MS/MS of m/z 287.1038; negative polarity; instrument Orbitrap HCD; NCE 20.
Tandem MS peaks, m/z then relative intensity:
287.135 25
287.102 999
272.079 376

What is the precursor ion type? [M-H]-. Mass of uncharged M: 288.1110. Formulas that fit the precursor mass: C15H16N2O4 (+0.2 ppm), C12H20ClF3O2 (+2.4 ppm), C11H20F3O3P (+3.0 ppm); 18 CHNOPSFCl formulas within 5 ppm. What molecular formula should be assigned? C15H16N2O4. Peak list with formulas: 272.079 C14H12N2O4-. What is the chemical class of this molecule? Organoheterocyclic compounds > Benzodiazepines > 1,4-benzodiazepines. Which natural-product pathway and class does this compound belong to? Alkaloids > Anthranilic acid alkaloids > Benzodiazepine alkaloids. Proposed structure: CC=C1CC2C(=O)Nc3cc(O)c(OC)cc3C(=O)N2C1. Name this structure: Oxotomaymycin. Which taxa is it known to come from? Streptomyces achromogenes.
